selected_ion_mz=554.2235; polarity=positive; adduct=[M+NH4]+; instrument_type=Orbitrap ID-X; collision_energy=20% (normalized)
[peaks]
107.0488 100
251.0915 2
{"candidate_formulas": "C17H34F2N6O7S2 (-0.3 ppm), C26H32O12 (+0.6 ppm), C21H40ClF2N2O3PS2 (+4.1 ppm); 249 CHNOPSFCl formulas within 5 ppm", "formula": "C26H32O12", "precursor_ion": "C26H36NO12+", "class": "Organooxygen compounds / Carbohydrates and carbohydrate conjugates", "smiles": "c1cc(OC2OC(CO)C(O)C(O)C2O)ccc1COC(=O)C(O)(Cc1ccc(O)cc1)C(C)OC(C)=O"}
